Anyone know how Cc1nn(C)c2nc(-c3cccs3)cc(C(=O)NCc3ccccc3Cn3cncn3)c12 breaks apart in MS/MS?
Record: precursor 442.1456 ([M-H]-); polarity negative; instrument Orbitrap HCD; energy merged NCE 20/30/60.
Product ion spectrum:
mzs = np.array([41.998,68.025,213.036,228.060,271.066,442.145])
intensities = np.array([13,100,9,29,9,32])
ion = ["CNO-","C2H2N3-","","C12H10N3S-","C13H11N4OS-","C23H20N7OS-"]
